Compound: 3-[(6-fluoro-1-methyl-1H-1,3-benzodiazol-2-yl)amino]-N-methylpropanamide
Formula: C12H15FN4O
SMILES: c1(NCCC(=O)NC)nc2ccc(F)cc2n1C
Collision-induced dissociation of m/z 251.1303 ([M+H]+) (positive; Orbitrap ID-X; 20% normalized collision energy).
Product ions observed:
# >30%
166.077 [C8H9FN3+] 220.088 [C11H11FN3O+] 251.130 [C12H16FN4O+]
# 5-30%
86.060 [C4H8NO+] 178.078 [C9H9FN3+]
